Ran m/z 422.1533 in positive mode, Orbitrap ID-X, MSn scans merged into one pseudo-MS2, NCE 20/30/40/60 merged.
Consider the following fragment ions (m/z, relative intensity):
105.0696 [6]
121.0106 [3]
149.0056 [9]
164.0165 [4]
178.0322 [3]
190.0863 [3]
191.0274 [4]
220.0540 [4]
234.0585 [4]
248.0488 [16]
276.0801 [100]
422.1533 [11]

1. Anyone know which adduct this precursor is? [M+H]+
2. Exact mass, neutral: 421.1460
3. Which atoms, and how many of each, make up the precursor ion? C23H24N3O3S+
4. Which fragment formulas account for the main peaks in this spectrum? 276.0801 C13H14N3O2S+, 248.0488 C11H10N3O2S+, 105.0696 C8H9+
5. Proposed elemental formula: C23H23N3O3S
6. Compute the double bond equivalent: 14
7. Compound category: Benzoxazines / Benzoxazinones
8. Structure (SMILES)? CCN1C(=O)COc2ccc(-c3csc(NC(=O)CCc4ccc(C)cc4)n3)cc21
